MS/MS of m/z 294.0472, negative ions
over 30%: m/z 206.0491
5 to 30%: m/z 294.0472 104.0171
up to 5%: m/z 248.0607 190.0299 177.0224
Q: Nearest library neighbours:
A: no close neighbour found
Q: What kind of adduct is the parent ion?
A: [M-H]-
Q: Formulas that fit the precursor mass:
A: C13H14ClN3OS (-0.5 ppm), C16H7F2N3O (-4.2 ppm), C8H14N3O7P (-8.3 ppm), C11H7F2N5O3 (+9.4 ppm); 51 CHNOPSFCl formulas within 10 ppm
Q: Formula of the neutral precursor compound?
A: C13H14ClN3OS
Q: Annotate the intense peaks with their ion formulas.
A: 248.0607 C12H11ClN3O-, 206.0491 C10H9ClN3-, 177.0224 C9H6ClN2-, 104.0171 C3H6NOS-
Q: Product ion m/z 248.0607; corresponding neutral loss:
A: CH2S
Q: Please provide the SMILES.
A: CSCC(=O)NCc1nc(-c2ccc(Cl)cc2)c[nH]1
Q: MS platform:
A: Bruker timsTOF Pro 2
Q: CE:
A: 20/40/60 eV combined
Q: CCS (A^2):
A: 181.1
